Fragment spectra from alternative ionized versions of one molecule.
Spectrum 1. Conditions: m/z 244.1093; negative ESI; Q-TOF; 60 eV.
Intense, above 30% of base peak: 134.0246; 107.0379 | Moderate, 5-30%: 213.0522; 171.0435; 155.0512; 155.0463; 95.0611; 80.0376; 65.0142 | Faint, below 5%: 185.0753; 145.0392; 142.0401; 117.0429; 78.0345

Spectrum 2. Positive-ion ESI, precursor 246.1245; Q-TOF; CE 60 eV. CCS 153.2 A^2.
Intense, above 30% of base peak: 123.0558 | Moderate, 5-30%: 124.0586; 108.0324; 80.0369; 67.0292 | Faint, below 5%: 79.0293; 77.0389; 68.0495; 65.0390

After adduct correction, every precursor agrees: 245.1166 from 244.1093 as [M-H]-, 245.1172 from 246.1245 as [M+H]+.
Question: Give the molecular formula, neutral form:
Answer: C13H15N3O2
Question: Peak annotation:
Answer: from the [M+H]+ precursor, 123.0558 C6H7N2O+; 108.0324 C5H4N2O+; 80.0369 C4H4N2+; 79.0293 C4H3N2+; 67.0292 C3H3N2+
Question: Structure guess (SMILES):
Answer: c1ccc(NC(=O)c2cc(CC)n[nH]2)c(OC)c1
